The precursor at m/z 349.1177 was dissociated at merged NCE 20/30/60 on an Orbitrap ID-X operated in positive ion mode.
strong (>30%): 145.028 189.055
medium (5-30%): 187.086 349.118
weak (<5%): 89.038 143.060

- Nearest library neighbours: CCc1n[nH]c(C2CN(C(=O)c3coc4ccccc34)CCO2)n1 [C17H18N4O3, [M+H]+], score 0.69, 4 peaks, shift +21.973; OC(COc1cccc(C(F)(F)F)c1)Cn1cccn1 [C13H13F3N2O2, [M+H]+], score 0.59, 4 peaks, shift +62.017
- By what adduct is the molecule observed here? [M+H]+
- Which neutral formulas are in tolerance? C12H26ClFN2O2S2 (-1.2 ppm), C20H16N2O4 (-1.7 ppm), C10H20ClF3N6S (-1.9 ppm), C12H21Cl2F3N4 (+2.5 ppm), C11H15F3N8S (+3.4 ppm); 48 CHNOPSFCl formulas within 5 ppm
- Candidate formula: C20H16N2O4
- Major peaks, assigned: 189.055 C11H9O3+, 187.086 C11H11N2O+, 145.028 C9H5O2+
- What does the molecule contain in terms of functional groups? ester; benzene ring; furan; pyrimidine
- SMILES: O=C(OCCn1c(C)nc2ccccc2c1=O)c1cc2ccccc2o1
